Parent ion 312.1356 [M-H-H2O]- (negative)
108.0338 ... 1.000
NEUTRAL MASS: 331.1532
CANDIDATE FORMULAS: C17H21N3O4 (+0.7 ppm), C12H22ClN7O2 (+3.3 ppm), C18H22FN3S (+4.8 ppm), C11H26ClN3O6 (+7.3 ppm); 44 CHNOPSFCl formulas within 10 ppm
FORMULA: C17H21N3O4
SMILES: COc1cc(NC(=O)c2cc(C(C)(C)C)nn2C)ccc1C(=O)O
INSTRUMENT: Bruker timsTOF Pro 2
COLLISION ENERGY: 40 eV
CCS: 185.3
